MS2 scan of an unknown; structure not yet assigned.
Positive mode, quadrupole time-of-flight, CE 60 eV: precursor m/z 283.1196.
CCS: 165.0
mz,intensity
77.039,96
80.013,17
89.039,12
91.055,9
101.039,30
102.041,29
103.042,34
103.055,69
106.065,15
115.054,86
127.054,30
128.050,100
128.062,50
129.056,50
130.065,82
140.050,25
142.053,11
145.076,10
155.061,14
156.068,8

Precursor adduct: [M+H]+
Neutral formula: C15H14N4O2
Structure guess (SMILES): CCc1nc(Cn2nc(-c3ccccc3)ccc2=O)no1
What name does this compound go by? 2-[(5-ethyl-1,2,4-oxadiazol-3-yl)methyl]-6-phenyl-2,3-dihydropyridazin-3-one
